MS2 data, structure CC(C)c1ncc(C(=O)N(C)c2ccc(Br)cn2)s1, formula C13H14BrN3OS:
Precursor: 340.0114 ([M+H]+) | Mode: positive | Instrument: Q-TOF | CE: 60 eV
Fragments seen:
76.0188, 21 "C5H2N+"
126.0378, 21 "C6H8NS+"
155.9447, 100 "C5H3BrN+"
198.9869, 25
226.9815, 30
Ion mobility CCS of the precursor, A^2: 169.2
